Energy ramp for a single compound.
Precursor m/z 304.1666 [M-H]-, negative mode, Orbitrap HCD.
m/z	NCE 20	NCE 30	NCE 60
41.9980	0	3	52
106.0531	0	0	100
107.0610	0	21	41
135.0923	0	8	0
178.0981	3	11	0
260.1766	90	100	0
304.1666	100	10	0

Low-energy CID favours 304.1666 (C16H22N3O3-), whereas high-energy CID favours 106.0531 (C6H6N2-).
1. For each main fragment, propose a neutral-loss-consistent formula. 260.1766 C15H22N3O-; 178.0981 C9H12N3O-; 107.0610 C6H7N2-; 106.0531 C6H6N2-; 41.9980 CNO-
2. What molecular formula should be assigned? C16H23N3O3
3. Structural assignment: C1(CC(=O)O)CCCCN1C(=O)c1cn(CC)nc1C1CC1
